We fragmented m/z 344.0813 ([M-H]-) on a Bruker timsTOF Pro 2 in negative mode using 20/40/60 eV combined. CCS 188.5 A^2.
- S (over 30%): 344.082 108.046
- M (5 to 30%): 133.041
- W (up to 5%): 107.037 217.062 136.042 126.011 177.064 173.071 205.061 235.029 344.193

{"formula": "C17H16ClN3O3", "precursor_ion": "C17H15ClN3O3-", "fragments": "217.062 C11H9N2O3-; 133.041 C7H5N2O-; 108.046 C6H6NO-", "groups": "amide, lactam, benzene ring, pyridine, aryl chloride", "smiles": "Cc1cc(=O)[nH]cc1C(=O)NC1CCN(c2ccccc2Cl)C1=O"}
